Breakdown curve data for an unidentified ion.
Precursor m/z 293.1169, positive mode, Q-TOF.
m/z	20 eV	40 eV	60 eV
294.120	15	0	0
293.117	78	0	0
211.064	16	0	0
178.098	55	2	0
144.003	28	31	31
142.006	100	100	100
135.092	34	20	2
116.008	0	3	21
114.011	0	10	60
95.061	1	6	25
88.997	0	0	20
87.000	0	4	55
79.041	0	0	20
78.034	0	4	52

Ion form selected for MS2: [M+H]+
Annotate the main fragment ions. 211.064 C10H12ClN2O+; 178.098 C9H12N3O+; 142.006 C6H5ClNO+; 135.092 C8H11N2+; 114.011 C5H5ClN+; 95.061 C5H7N2+; 79.041 C5H5N+; 78.034 C5H4N+
Write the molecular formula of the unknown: C14H17ClN4O
Inferred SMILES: Cn1cc(C2CCCN2C(=O)c2cc(Cl)cn2C)cn1
Molecule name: 4-[1-(4-chloro-1-methyl-1H-pyrrole-2-carbonyl)pyrrolidin-2-yl]-1-methyl-1H-pyrazole
